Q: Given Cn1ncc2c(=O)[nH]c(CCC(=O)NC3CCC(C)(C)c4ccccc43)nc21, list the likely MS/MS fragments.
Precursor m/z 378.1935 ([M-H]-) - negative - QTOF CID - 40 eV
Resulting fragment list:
Mz=148.0393, height=3
Mz=149.0471, height=3
Mz=175.0630, height=64
Mz=177.0789, height=12
Mz=203.0580, height=100
Mz=378.1948, height=52
CCS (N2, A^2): 193.7
